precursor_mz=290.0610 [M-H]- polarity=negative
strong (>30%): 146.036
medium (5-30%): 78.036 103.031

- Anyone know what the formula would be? C13H13N3O3S
- The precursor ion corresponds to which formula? C13H12N3O3S-
- Fragment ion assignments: 103.031 C6H3N2-; 78.036 C5H4N-
- SMILES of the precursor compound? CCOC(=O)c1sc(NC(=O)c2cccnc2)nc1C
- MS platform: Bruker timsTOF Pro 2
- Which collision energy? 60 eV
- CCS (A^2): 168.9
